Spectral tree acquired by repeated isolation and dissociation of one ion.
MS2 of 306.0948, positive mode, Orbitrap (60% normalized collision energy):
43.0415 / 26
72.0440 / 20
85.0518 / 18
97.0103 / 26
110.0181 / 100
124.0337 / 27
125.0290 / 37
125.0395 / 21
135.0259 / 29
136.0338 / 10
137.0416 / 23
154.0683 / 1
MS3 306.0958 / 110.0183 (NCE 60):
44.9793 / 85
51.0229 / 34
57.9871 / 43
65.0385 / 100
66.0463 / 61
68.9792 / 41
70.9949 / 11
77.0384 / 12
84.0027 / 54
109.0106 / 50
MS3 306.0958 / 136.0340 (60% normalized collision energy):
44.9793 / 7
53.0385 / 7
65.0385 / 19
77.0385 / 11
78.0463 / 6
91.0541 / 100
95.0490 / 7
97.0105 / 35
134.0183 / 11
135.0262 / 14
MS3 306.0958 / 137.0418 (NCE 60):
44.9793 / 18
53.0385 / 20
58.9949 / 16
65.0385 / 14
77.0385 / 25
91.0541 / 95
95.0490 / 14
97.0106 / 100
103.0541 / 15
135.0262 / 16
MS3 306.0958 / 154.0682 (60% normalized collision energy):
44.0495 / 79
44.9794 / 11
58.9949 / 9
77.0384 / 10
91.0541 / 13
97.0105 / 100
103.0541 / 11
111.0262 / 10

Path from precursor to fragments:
C16H17FNO2S+, minus C10H11FNO2 gives C6H6S+
C16H17FNO2S+, minus C8H9FNO2 gives C8H8S+
C16H17FNO2S+, minus C8H8FNO2 gives C8H9S+
C16H17FNO2S+, minus C8H5FO2 gives C8H12NS+
1. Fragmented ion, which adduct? [M+H]+
2. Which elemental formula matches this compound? C16H16FNO2S
3. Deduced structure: O=C(COc1ccc(F)cc1)N1CCC(c2ccsc2)C1
